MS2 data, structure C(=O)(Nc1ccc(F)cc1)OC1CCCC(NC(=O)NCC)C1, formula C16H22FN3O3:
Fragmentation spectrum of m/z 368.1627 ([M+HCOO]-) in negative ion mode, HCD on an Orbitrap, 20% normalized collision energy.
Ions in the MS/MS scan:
185.1286 100
322.1561 8
